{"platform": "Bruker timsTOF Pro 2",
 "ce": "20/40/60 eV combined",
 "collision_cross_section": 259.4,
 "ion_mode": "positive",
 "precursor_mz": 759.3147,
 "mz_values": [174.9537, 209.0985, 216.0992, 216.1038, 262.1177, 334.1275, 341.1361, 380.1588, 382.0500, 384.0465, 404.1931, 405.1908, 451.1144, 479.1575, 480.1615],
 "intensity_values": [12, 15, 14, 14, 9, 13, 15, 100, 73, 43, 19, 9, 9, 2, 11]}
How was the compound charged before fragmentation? [2M+H]+. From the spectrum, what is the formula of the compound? C21H21N3O4. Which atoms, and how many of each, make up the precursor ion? C42H43N6O8+. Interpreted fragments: 380.1588 C21H22N3O4+, 262.1177 C13H16N3O3+, 216.1038 C13H14NO2+. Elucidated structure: Cn1c(=O)oc2ccc(NC(=O)C3CCCN3C(=O)Cc3ccccc3)cc21. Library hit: N-(3-methyl-2-oxo-2,3-dihydro-1,3-benzoxazol-5-yl)-1-(2-phenylacetyl)pyrrolidine-2-carboxamide.
